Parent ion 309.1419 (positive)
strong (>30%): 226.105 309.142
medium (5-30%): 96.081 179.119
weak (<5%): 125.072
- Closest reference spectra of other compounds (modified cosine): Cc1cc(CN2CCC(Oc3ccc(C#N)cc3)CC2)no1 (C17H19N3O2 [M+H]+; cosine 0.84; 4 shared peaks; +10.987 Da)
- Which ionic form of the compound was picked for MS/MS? [M+H]+
- Candidate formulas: C16H18F2N2O2 (+3.2 ppm), C21H21Cl (+4.7 ppm), C18H25ClS (-6.3 ppm), C15H20N2O5 (-8.4 ppm); 34 CHNOPSFCl formulas within 10 ppm
- Formula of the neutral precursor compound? C16H18F2N2O2
- Suggested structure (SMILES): Cc1cc(CN2CCC(Oc3ccc(F)cc3F)CC2)no1
- Record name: 4-(2,4-difluorophenoxy)-1-[(5-methyl-1,2-oxazol-3-yl)methyl]piperidine
- Instrument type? Bruker timsTOF Pro 2
- CE: 20 eV
